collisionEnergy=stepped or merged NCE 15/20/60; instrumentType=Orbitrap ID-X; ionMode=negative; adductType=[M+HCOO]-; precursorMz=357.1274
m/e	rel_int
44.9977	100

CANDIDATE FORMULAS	C8H18F2N8OS (-0.1 ppm), C10H24N4O3S2 (+0.7 ppm), C10H16N8O4 (-0.8 ppm), C18H20N2OS (-1.4 ppm), C12H19F3N2O4 (-1.6 ppm); 18 CHNOPSFCl formulas within 5 ppm
FORMULA	C12H19F3N2O4
RDBE	3
SMILES	O=C(NCC1COCCO1)N1CCC(O)(C(F)(F)F)CC1
